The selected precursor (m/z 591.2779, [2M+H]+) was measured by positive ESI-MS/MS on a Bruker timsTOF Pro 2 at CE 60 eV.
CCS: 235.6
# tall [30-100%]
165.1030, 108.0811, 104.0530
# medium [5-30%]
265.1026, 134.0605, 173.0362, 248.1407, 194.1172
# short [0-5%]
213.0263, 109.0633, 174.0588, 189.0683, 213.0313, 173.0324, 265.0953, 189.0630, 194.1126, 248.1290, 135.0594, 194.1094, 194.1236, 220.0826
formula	C14H21N3O2S
smiles	CNC(=O)c1ccc(C)c(NC(=O)C(N)CCSC)c1
